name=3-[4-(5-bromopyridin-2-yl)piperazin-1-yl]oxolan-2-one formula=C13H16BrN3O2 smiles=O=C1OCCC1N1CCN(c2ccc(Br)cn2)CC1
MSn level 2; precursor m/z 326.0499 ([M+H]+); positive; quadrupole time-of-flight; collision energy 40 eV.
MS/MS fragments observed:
Product m/z	int	Ion
72.045	0.03	C3H6NO+
100.040	0.09	C4H6NO2+
100.076	0.03	C5H10NO+
119.061	0.06	C7H7N2+
120.068	0.04	C7H8N2+
128.071	0.05	C6H10NO2+
155.945	0.10	C5H3BrN+
171.975	0.02
172.972	0.06	C5H6BrN2+
196.972	0.05	C7H6BrN2+
198.987	1.00	C7H8BrN2+
225.003	0.22	C9H10BrN2+
239.005	0.02
CCS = 162.1
